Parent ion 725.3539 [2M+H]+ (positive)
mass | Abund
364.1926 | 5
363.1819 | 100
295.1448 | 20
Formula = C21H22N4O2
Fragments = 363.1819 C21H23N4O2+, 295.1448 C18H19N2O2+
Smiles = Cc1ccc(C(=O)N2CCCCC2c2cn[nH]c2)cc1Oc1ccncc1
Instrument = Bruker timsTOF Pro 2
Collision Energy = 60 eV
Ccs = 267.9
